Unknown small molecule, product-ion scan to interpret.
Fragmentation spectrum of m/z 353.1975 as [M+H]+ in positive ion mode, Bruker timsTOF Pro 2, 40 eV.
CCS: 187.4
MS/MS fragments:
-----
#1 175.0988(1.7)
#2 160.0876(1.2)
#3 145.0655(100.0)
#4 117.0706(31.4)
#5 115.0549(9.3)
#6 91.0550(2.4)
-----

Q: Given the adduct [M+H]+, what is the neutral mass? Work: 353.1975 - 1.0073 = 352.1902 Da.
10 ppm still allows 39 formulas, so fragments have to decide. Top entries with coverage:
C20H24N4O2 +0.8 ppm, 100%
C13H24N10S -1.1 ppm, 100%
C15H25ClN8 +3.3 ppm, 100%
The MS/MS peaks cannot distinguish C20H24N4O2 from C13H24N10S. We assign C20H24N4O2 (+0.8 ppm error, RDBE 11).
Can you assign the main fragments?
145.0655 C10H9O+, loss of C10H16N4O
117.0706 C9H9+, loss of C11H16N4O2
115.0549 C9H7+, loss of C11H18N4O2
Identified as 3-cyclopropyl-5-[(2S,4R)-1-(2,3-dihydro-1H-indene-4-carbonyl)-4-methoxypyrrolidin-2-yl]-1H-1,2,4-triazole (C20H24N4O2); SMILES: COC1CC(c2nc(C3CC3)n[nH]2)N(C(=O)c2cccc3c2CCC3)C1
